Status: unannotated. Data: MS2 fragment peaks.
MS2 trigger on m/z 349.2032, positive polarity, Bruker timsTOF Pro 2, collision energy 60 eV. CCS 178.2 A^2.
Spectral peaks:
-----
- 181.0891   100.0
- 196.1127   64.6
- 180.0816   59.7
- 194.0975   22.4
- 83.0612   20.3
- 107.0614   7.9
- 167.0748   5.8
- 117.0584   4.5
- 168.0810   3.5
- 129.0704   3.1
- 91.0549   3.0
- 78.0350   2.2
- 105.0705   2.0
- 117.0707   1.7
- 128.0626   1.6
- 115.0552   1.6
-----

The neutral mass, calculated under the [M+H]+ assumption, is 349.2032 - 1.0073 = 348.1959 Da.
32 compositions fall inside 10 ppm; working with C21H24N4O (+2.6 ppm; RDBE 12).
With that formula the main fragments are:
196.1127 C14H14N+, loss of C7H11N3O
194.0975 C14H12N+, loss of C7H13N3O
181.0891 C13H11N+, loss of C8H14N3O
180.0816 C13H10N+, loss of C8H15N3O
168.0810 C12H10N+, loss of C9H15N3O
107.0614 C6H7N2+, loss of C15H18N2O
83.0612 C4H7N2+, loss of C17H18N2O
Substructures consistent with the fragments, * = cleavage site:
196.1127 *C(Cc1ccc(C)cc1)c1ccccn1
194.0975 *C(Cc1ccc(C)cc1)c1ccccn1
181.0891 *c1ccc(CC(*)c2ccccn2)cc1
180.0816 *c1ccc(CC(*)c2ccccn2)cc1
The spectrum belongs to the C21H24N4O compound Cc1ccc(CC(NC(=O)CCn2cc(C)cn2)c2ccccn2)cc1.
